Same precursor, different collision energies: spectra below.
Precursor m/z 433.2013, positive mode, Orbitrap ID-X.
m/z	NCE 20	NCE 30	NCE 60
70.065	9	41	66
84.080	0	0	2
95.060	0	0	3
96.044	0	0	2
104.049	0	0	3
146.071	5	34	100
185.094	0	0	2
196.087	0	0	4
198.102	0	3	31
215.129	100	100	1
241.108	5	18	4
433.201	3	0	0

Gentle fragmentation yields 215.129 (C12H15N4+) as the main ion, while stronger fragmentation makes 146.071 (C8H8N3+) the main ion.
adduct: [M+H]+
fragments: 241.108 C13H13N4O+; 215.129 C12H15N4+; 198.102 C12H12N3+; 146.071 C8H8N3+; 70.065 C4H8N+
formula: C20H28N6O3S
smiles: CCS(=O)(=O)N1CCC(NC(=O)N2CCCC2c2nc(-c3ccccc3)n[nH]2)CC1
